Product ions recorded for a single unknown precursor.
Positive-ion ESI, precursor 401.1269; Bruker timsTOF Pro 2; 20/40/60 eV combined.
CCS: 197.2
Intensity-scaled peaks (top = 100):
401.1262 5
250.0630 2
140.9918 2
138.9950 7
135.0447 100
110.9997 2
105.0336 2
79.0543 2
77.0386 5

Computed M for [M+H]+: 401.1269 - 1.0073 = 400.1196
Of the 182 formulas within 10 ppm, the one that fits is C21H21ClN2O4 (+1.6 ppm, RDBE 12).
Assigned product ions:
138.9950 C7H4ClO+, loss of C14H18N2O3
135.0447 C8H7O2+, loss of C13H15ClN2O2; methylenedioxybenzyl or methoxybenzoyl
77.0386 C6H5+, loss of C15H17ClN2O4; phenyl
Fragments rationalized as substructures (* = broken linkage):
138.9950 *C(=O)c1ccc(Cl)cc1
135.0447 *Cc1ccc2c(c1)OCO2
77.0386 *c1ccc(*)cc1
Taken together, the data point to O=C(NCc1ccc2c(c1)OCO2)C1CCCN(C(=O)c2ccc(Cl)cc2)C1 (C21H21ClN2O4).
